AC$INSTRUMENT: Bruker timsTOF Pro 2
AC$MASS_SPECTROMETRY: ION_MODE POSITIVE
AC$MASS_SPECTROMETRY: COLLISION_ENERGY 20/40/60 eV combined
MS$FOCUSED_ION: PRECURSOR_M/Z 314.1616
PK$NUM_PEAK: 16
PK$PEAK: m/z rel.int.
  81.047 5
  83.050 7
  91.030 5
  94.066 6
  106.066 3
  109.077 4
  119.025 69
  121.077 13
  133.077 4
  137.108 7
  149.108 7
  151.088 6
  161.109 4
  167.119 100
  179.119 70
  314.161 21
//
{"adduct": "[M+H-H2O]+", "formula": "C16H21N5O3", "rdbe": "9", "smiles": "CC(=O)NC1(c2nc(C)no2)CCN(C(=O)c2ccc(C)n2C)C1"}
